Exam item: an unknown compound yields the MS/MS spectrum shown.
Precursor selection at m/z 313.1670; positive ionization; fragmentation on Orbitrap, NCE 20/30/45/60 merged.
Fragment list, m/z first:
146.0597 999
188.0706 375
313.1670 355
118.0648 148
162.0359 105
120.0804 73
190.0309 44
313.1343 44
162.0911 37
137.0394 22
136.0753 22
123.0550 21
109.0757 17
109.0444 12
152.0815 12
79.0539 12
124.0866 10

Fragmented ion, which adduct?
[M+H]+
Mass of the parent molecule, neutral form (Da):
312.1586
Precursor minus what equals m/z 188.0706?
C6H11N3
Assigned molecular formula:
C17H20N4O2
Which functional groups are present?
amide; benzene ring; pyrazole
Which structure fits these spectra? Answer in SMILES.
CCc1nn(C)cc1NC(=O)c1ccc2c(c1)CCN2C(C)=O
